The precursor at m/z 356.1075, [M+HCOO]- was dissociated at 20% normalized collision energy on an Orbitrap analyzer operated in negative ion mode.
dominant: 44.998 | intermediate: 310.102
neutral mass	311.1092
candidate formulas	C11H16F3N3O4 (0.0 ppm), C17H17N3OS (+0.2 ppm), C9H19ClFN7S (-0.7 ppm), C12H20F2NO4P (-1.6 ppm), C12H12F3N7 (-4.3 ppm); 16 CHNOPSFCl formulas within 5 ppm
formula	C17H17N3OS
precursor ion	C18H18N3O3S-
name	N-{2-[4-(1-methyl-1H-pyrazol-5-yl)phenyl]ethyl}thiophene-3-carboxamide
smiles	Cn1nccc1-c1ccc(CCNC(=O)c2ccsc2)cc1
